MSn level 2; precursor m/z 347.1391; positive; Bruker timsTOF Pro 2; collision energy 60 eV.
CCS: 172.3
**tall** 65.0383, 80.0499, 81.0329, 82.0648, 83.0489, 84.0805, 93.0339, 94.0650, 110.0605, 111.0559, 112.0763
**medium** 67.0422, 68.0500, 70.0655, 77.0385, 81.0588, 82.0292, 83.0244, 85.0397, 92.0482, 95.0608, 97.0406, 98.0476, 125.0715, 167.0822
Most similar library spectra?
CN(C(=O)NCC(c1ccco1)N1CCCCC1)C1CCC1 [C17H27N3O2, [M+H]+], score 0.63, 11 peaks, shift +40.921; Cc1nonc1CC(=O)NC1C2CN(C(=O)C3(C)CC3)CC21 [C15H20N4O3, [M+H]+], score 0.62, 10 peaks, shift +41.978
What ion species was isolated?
[M+H]+
Formulas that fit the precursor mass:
C13H20ClFN6O2 (-0.6 ppm), C13H22N4O5S (+2.1 ppm), C13H29Cl2N2O2P (-7.4 ppm); 80 CHNOPSFCl formulas within 10 ppm
Top-ranked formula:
C13H22N4O5S
What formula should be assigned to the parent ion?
C13H23N4O5S+
Structural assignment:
CCNC(=O)CN(CC1CCC(c2nc(C)no2)O1)S(C)(=O)=O
